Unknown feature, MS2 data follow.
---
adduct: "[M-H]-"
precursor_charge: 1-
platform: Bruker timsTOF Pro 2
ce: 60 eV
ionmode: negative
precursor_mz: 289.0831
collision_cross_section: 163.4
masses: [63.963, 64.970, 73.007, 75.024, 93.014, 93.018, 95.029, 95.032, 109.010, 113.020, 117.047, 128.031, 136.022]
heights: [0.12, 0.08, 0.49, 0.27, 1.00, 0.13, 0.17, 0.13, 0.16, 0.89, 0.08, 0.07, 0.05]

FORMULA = C12H16F2N2O2S
SMILES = S(=O)(=O)(NCC1CCCCN1)c1cccc(F)c1F
NAME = 2,3-difluoro-N-[(piperidin-2-yl)methyl]benzene-1-sulfonamide
